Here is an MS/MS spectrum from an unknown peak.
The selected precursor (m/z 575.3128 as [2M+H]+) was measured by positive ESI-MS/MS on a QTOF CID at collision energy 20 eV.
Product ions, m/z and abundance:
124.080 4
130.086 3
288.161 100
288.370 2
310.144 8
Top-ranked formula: C17H21NO3
DBE: 8
Does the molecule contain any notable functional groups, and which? carboxylic acid, amide, benzene ring, piperidine
Compound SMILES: O=C(O)C1CCCN(C(=O)C2CCCc3ccccc32)C1
